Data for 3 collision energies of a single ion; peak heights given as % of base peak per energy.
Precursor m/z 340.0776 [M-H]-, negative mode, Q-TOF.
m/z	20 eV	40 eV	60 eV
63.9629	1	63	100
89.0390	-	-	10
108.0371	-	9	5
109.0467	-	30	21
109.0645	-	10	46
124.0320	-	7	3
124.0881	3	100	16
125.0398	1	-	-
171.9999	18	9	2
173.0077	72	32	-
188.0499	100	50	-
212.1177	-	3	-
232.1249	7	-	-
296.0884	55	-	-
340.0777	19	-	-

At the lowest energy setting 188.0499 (C6H10N3O2S-) is the base peak; at the highest, 63.9629 (O2S-) is.
Q: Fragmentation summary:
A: 296.0884 C13H15FN3O2S-, 188.0499 C6H10N3O2S-, 173.0077 C7H6FO2S-, 124.0881 C6H10N3-, 109.0645 C7H9O-, 109.0467 C7H6F-, 89.0390 C7H5-, 63.9629 O2S-
Q: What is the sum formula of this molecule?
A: C14H16FN3O4S
Q: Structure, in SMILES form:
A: CCc1nn(C)cc1NS(=O)(=O)c1cc(F)c(C)c(C(=O)O)c1
